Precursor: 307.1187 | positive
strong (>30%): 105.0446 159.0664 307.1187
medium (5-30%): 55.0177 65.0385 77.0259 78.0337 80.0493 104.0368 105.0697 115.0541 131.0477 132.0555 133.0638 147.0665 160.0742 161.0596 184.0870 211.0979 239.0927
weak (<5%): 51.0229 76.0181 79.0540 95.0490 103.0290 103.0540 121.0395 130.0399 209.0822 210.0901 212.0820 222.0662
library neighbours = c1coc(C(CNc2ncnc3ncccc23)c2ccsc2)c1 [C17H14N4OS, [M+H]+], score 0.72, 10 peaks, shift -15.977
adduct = [M+H]+
formula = C17H14N4O2
fragments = 239.0927 C13H11N4O+, 160.0742 C8H8N4+, 159.0664 C8H7N4+, 132.0555 C7H6N3+, 131.0477 C7H5N3+
name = N-[2,2-Bis(furan-2-yl)ethyl]pyrido[3,4-d]pyrimidin-4-amine
smiles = c1coc(C(CNc2ncnc3cnccc23)c2ccco2)c1
instrument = Orbitrap ID-X, MSn scans merged into one pseudo-MS2
collision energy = stepped or merged NCE 20/30/40/60
